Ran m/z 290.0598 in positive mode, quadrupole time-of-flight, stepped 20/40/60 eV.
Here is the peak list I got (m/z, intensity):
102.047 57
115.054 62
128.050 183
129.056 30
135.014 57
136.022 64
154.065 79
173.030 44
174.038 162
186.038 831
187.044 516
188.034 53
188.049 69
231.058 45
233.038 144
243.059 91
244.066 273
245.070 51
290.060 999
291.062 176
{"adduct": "[M+H]+", "formula": "C13H11N3O3S", "smiles": "CNC(=O)c1cnc(C=Cc2ccc([N+](=O)[O-])cc2)s1", "name": "N-methyl-2-[2-(4-nitrophenyl)ethenyl]-1,3-thiazole-5-carboxamide"}
